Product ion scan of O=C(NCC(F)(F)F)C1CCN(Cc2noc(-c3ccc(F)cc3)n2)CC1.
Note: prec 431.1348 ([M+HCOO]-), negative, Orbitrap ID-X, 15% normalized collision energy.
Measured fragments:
#|MZ|rel_int|assignment
1|44.9976|1.00|
2|163.0305|0.89|
3|246.0853|0.06|
4|385.1285|0.49|C17H17F4N4O2-
